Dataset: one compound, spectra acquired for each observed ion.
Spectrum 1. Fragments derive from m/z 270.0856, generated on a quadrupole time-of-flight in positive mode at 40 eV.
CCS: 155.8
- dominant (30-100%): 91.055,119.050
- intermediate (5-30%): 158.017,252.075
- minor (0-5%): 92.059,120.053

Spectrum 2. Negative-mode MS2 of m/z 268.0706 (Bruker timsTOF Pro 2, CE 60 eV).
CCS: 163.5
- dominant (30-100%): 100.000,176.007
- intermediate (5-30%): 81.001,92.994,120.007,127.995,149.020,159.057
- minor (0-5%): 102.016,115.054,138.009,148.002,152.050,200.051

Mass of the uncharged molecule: 269.0783 from 270.0856 as [M+H]+, 269.0779 from 268.0706 as [M-H]-.
What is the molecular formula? C12H10F3N3O. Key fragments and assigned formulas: from the [M+H]+ precursor, 252.075 C12H9F3N3+; 158.017 C5H2F2N3O+; 119.050 C8H7O+. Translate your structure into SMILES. Cc1ccc(C(=O)Nc2cc(C(F)(F)F)n[nH]2)cc1.
